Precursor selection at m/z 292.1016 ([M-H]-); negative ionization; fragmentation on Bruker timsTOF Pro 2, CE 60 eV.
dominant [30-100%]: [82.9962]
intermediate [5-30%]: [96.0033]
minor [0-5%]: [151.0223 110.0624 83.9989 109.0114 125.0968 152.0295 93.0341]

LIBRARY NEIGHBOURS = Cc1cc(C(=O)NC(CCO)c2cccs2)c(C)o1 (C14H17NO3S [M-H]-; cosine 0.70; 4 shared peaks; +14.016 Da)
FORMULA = C15H19NO3S
SMILES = C=CCN(Cc1cccs1)C(=O)C1CCC(C(=O)O)C1
